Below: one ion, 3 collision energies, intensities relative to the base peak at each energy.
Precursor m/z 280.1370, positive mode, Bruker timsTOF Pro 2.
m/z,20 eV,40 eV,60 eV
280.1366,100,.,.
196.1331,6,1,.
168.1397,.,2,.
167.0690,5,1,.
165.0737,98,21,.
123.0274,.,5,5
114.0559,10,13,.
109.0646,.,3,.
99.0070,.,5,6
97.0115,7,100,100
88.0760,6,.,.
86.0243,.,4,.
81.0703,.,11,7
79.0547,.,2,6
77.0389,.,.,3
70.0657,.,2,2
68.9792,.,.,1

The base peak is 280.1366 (C15H22NO2S+) when the collision energy is low and 97.0115 (C5H5S+) when it is high.
1. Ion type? [M+H]+
2. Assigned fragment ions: 165.0737 C10H13S+, 114.0559 C5H8NO2+, 97.0115 C5H5S+, 81.0703 C6H9+
3. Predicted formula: C15H21NO2S
4. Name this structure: (3S)-1-[1-(thiophen-2-yl)cyclohexanecarbonyl]pyrrolidin-3-ol
5. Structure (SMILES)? O=C(N1CCC(O)C1)C1(c2cccs2)CCCCC1
